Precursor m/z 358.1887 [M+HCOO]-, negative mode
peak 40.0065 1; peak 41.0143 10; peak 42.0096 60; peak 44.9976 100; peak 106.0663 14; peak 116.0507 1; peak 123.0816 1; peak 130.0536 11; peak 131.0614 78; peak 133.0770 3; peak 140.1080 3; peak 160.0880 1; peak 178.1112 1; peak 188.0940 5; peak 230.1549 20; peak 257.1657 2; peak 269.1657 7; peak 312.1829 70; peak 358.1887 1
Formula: C17H23N5O
Fragments: 312.1829 C17H22N5O-, 188.0940 C9H10N5-, 106.0663 C7H8N-
Groups: amide; benzene ring
Smiles: Cc1ccc(-n2nnnc2CNC(=O)CCC2CCCC2)cc1
Instrument: Orbitrap ID-X, MSn scans merged into one pseudo-MS2
Collision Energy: stepped or merged NCE 15/20/40/60
